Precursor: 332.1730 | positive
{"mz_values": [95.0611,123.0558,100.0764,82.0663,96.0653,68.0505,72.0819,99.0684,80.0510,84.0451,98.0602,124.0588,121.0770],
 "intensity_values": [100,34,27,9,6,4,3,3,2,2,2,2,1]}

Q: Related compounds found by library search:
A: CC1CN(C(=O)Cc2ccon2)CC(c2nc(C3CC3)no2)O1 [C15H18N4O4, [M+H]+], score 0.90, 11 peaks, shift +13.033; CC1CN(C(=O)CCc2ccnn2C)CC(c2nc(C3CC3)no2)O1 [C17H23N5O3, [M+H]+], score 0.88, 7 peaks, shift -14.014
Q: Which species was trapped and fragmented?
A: [M+H]+
Q: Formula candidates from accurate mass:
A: C16H21N5O3 (+3.9 ppm), C11H21F4N5O2 (+7.8 ppm), C13H27F2NO4S (+8.6 ppm); 36 CHNOPSFCl formulas within 10 ppm
Q: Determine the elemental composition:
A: C16H21N5O3
Q: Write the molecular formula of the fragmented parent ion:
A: C16H22N5O3+
Q: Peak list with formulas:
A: 123.0558 C6H7N2O+; 100.0764 C5H10NO+; 95.0611 C5H7N2+; 82.0663 C5H8N+; 68.0505 C4H6N+
Q: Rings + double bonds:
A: 9
Q: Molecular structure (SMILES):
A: CC1OCCN(C(=O)Cc2ccnn2C)C1c1nc(C2CC2)no1
Q: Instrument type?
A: Bruker timsTOF Pro 2
Q: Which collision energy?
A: 60 eV
Q: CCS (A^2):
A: 183.0
